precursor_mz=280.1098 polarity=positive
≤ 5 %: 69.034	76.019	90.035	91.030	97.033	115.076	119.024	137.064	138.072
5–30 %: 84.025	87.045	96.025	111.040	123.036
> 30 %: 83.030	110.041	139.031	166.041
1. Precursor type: [M+H]+
2. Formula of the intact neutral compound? C13H14FN3O3
3. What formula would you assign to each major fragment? 166.041 C7H5FN3O+; 96.025 C5H3FN+; 87.045 C4H7O2+
4. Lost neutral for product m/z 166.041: C6H10O2
5. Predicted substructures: pyridine; aryl fluoride
6. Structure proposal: CCOC1(c2nnc(-c3ccncc3F)o2)CCOC1
7. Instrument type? Bruker timsTOF Pro 2
8. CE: 40 eV
9. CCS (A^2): 171.7
